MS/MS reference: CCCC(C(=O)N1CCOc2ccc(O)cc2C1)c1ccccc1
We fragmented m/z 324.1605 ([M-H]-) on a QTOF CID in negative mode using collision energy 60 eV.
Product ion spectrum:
93.035/0.166|107.051/0.555|108.022/0.240|109.030/0.031
119.050/0.057|121.030/0.468|131.036/0.024|132.047/0.027
133.017/0.140|135.044/1.000|136.052/0.051|144.044/0.031
145.030/0.087|146.036/0.059|176.036/0.066
CCS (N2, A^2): 182.3
